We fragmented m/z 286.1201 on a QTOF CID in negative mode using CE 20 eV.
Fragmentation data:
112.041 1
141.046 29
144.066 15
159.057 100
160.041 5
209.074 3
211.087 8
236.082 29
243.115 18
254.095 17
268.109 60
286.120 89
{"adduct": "[M-H]-", "formula": "C15H17N3O3", "groups": "amide, methoxy, benzene ring, indole, pyrrolidine", "name": "(2S,4S)-1-(1H-indole-7-carbonyl)-4-methoxypyrrolidine-2-carboxamide", "smiles": "NC(=O)C1CC(OC)CN1C(=O)c1cccc2cc[nH]c12"}
